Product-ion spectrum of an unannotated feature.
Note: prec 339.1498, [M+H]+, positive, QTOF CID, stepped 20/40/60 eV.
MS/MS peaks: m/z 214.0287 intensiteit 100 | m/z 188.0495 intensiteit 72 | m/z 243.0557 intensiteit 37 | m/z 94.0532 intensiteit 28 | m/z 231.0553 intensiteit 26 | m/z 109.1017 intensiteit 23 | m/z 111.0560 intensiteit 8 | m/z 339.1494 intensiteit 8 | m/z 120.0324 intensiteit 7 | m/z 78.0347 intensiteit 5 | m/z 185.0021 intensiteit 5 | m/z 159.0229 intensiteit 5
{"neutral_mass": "338.1413", "precursor_ion": "C15H23N4O3S+", "formula": "C15H22N4O3S", "groups": "sulfonamide, urea, pyridine", "smiles": "CNS(=O)(=O)c1ccc(NC(=O)NCC2(C3CC3)CCC2)nc1"}
